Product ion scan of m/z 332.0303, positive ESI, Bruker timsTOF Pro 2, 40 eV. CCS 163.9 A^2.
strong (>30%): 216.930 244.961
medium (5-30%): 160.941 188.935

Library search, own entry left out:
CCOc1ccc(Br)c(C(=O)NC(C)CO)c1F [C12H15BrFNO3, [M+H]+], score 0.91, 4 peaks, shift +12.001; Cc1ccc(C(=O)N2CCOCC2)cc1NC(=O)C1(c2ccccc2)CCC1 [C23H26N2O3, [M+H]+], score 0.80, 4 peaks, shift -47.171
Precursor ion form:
[M+H]+
Formula:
C13H15BrFNO3
What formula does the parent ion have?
C13H16BrFNO3+
Identify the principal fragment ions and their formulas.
244.961 C9H7BrFO2+, 216.930 C7H3BrFO2+, 188.935 C6H3BrFO+, 160.941 C5H3BrF+
Candidate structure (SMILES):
CCOc1ccc(Br)c(C(=O)NC2CC(O)C2)c1F
